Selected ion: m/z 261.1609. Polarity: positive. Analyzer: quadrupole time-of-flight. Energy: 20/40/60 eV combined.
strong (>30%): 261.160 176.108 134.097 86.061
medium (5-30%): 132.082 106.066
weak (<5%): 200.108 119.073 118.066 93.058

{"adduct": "[M+H]+", "precursor_ion": "C15H21N2O2+", "formula": "C15H20N2O2", "groups": "amide, secondary amine, benzene ring, morpholine", "name": "1-(2-methyl-2,3-dihydro-1H-indol-1-yl)-2-(morpholin-3-yl)ethan-1-one", "smiles": "CC1Cc2ccccc2N1C(=O)CC1COCCN1"}
